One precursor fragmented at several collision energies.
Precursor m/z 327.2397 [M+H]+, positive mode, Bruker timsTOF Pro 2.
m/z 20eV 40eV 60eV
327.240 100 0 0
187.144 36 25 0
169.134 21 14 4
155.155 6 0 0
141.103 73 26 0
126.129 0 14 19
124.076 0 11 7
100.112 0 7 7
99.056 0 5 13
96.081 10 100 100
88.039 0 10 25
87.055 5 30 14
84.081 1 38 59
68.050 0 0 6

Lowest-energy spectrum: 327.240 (C16H31N4O3+) on top. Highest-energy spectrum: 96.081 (C6H10N+) on top.
Question: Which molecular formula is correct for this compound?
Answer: C16H30N4O3
Question: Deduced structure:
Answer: CC1CCCCN1CCNC(=O)N1CCC(OCC(N)=O)CC1
